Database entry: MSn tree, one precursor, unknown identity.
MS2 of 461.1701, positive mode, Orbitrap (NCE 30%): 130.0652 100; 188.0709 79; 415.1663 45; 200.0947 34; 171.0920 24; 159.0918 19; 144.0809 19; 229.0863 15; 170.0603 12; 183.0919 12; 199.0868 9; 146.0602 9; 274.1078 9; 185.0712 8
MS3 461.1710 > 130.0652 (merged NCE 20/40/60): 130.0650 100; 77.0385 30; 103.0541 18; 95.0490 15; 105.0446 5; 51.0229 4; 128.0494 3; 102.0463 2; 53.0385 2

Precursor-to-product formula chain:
C26H25N2O6+ -(C17H17NO6)-> C9H8N+
Adduct	[M+H]+
Formula	C26H24N2O6
Class	Organic acids and derivatives / Carboxylic acids and derivatives
Smiles	c1ccc2[nH]cc(CC(NC(=O)COc3ccc4c5c(c(=O)oc4c3C)CCC5)C(=O)O)c2c1
Name	EiM07-17170
